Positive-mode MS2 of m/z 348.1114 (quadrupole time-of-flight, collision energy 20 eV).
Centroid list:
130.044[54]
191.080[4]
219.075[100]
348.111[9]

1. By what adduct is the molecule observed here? [M+H]+
2. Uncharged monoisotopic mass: 347.1028
3. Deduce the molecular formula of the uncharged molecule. C13H16F3N5OS
4. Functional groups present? amide; pyrazole; trifluoromethyl
5. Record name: 2-[3,5-dimethyl-1-(2,2,2-trifluoroethyl)-1H-pyrazol-4-yl]-N-methyl-N-(5-methyl-1,3,4-thiadiazol-2-yl)acetamide
6. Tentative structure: Cc1nnc(N(C)C(=O)Cc2c(C)nn(CC(F)(F)F)c2C)s1
